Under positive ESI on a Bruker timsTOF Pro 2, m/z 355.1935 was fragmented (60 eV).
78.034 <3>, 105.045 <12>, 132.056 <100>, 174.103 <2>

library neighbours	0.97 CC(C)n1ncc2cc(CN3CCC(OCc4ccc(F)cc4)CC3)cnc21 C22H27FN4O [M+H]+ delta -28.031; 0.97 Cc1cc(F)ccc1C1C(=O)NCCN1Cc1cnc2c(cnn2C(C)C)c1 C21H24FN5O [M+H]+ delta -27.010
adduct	[M+H]+
neutral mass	354.1856
candidate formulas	C22H27ClN2 (-0.1 ppm), C20H23FN4O (+1.8 ppm), C19H28ClFN2O (-3.4 ppm), C17H29F3O2S (+6.2 ppm); 46 CHNOPSFCl formulas within 10 ppm
formula	C20H23FN4O
name	3-(3-fluorophenoxy)-1-{[1-(propan-2-yl)-1H-pyrazolo[3,4-b]pyridin-5-yl]methyl}pyrrolidine
smiles	c12cnn(C(C)C)c1ncc(CN1CCC(Oc3cccc(F)c3)C1)c2
